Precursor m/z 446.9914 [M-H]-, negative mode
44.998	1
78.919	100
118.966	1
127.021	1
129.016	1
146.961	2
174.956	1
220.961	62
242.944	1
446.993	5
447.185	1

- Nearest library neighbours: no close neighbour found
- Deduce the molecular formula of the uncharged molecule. C20H17BrO5S
- Anyone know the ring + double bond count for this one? 12
- Assigned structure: COc1ccc(C(=O)CS(=O)(=O)c2ccc(Br)c3ccccc23)cc1OC
- Which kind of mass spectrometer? Orbitrap ID-X, MSn scans merged into one pseudo-MS2
- Which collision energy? NCE 20/40/45/60 merged
